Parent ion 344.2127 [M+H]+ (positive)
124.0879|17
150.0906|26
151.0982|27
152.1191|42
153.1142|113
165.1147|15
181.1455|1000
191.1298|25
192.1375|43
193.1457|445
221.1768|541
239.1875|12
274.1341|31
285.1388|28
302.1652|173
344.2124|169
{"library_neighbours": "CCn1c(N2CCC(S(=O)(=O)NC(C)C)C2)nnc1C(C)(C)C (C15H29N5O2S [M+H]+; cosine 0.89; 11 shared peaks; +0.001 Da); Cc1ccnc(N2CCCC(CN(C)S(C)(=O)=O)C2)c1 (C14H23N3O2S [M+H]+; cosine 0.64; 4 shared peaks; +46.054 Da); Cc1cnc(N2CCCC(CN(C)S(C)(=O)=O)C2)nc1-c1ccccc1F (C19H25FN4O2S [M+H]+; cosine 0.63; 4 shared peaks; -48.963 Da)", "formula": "C15H29N5O2S", "fragments": "221.1768 C12H21N4+, 193.1457 C10H17N4+, 181.1455 C9H17N4+", "smiles": "C(CCC)c1nnc(N2CCC(S(=O)(=O)NC(C)C)C2)n1CC", "instrument": "Bruker timsTOF Pro 2", "collision_energy": "40 eV"}
